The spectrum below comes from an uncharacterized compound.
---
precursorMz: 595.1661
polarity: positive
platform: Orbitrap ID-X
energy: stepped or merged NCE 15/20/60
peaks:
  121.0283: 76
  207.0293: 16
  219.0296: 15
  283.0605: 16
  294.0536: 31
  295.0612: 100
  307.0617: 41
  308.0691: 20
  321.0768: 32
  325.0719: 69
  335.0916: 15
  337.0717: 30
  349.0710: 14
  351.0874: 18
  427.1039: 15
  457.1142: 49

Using [M+H]+, the arithmetic 595.1661 - 1.0073 gives 594.1588 Da for M.
Candidates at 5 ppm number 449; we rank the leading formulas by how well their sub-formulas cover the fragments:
C27H21F3N8O5 +0.2 ppm, 100%
C33H22N8O2S +0.3 ppm, 100%
C27H30O15 +0.6 ppm, 97%
Tied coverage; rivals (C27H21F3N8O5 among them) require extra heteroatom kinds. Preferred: C27H30O15, +0.6 ppm, RDBE 13.
With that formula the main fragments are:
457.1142 C23H21O10+, loss of C4H10O5
351.0874 C20H15O6+, loss of C7H16O9
337.0717 C19H13O6+, loss of C8H18O9
325.0719 C18H13O6+, loss of C9H18O9
321.0768 C19H13O5+, loss of C8H18O10
308.0691 C18H12O5+, loss of C9H19O10
307.0617 C18H11O5+, loss of C9H20O10
295.0612 C17H11O5+, loss of C10H20O10
294.0536 C17H10O5+, loss of C10H21O10
Which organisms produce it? Passiflora incarnata, Citrus reticulata, among others
Verdict: Vicenin 2, formula C27H30O15, SMILES O=c1cc(-c2ccc(O)cc2)oc2c(C3OC(CO)C(O)C(O)C3O)c(O)c(C3OC(CO)C(O)C(O)C3O)c(O)c12.
The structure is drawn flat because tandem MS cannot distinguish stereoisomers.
